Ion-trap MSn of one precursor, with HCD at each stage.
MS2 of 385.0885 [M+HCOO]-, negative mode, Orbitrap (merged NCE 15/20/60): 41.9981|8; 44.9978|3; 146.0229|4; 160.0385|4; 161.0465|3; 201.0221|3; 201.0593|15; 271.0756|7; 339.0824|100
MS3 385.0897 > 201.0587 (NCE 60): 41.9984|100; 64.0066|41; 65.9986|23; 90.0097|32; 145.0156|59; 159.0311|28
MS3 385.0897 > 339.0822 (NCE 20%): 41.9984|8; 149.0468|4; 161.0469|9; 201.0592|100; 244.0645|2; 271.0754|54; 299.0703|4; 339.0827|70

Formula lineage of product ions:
C16H16ClF2N4O3- -(CH2O2)-> C15H14ClF2N4O-
{"formula": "C15H15ClF2N4O", "smiles": "Cn1ncc(NC(=O)N2CC(c3ccc(Cl)cc3)C2)c1C(F)F"}
